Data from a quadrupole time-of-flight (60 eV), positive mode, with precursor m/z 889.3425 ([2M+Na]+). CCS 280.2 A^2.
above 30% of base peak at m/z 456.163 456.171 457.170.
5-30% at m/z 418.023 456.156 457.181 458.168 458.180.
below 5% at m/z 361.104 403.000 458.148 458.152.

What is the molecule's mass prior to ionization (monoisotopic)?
433.1784
Empirical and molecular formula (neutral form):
C20H27N5O4S
Precursor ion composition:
C40H54N10NaO8S2+
